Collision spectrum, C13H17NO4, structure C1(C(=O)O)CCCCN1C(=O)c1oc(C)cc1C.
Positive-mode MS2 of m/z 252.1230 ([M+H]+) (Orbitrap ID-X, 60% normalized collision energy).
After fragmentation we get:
* 41.039 : 3
* 65.038 : 7
* 67.054 : 20
* 84.081 : 6
* 95.049 : 3
* 123.044 : 100
